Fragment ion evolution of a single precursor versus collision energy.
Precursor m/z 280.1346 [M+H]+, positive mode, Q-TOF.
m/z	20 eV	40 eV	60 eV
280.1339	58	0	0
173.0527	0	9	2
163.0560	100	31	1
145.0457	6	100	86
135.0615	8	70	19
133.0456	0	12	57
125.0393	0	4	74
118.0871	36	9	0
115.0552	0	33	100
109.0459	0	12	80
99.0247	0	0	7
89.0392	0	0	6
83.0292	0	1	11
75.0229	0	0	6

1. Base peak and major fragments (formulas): 163.0560 C10H8FO+, 145.0457 C10H6F+, 135.0615 C9H8F+, 133.0456 C9H6F+, 118.0871 C5H12NO2+, 109.0459 C7H6F+
2. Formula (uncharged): C15H18FNO3
3. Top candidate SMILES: c1ccc(F)cc1C1CC1C(=O)NCC1COCCO1
